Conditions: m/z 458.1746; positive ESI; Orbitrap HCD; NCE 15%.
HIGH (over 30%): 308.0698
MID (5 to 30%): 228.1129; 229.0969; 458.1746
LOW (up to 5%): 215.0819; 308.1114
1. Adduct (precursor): [M+H]+
2. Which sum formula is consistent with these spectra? C23H27N3O5S
3. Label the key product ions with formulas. 308.0698 C13H14N3O4S+, 229.0969 C13H13N2O2+, 228.1129 C13H14N3O+
4. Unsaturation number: 12
5. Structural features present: methoxy, sulfonamide, benzene ring
6. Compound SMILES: COc1ccc(-c2ccc(=O)n(CCNS(=O)(=O)c3cc(C)c(OC)c(C)c3C)n2)cc1
